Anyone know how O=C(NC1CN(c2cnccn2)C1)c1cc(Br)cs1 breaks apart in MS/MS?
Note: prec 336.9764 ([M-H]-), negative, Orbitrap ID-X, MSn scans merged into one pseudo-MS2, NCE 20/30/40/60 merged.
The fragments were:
78.9188[100] / 119.0502[55] / 160.9063[52] / 172.9717[9] / 117.0347[4] / 41.9980[4] / 93.0346[3]
